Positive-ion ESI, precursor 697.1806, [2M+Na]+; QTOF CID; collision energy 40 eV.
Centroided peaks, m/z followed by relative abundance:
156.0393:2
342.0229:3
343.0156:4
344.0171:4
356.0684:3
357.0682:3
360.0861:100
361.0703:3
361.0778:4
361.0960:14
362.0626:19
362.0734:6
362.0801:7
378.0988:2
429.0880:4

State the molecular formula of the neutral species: C14H18F3NO3S.
